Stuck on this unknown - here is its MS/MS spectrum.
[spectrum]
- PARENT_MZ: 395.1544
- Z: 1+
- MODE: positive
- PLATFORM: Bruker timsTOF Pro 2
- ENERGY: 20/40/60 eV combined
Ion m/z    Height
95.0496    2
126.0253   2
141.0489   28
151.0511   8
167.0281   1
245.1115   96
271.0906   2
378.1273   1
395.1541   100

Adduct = [M+H]+
Formula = C21H22N4O2S
Smiles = Cc1n[nH]c(=O)c(C(=O)N(C)c2nc3c(s2)CC(c2ccccc2)CC3)c1C
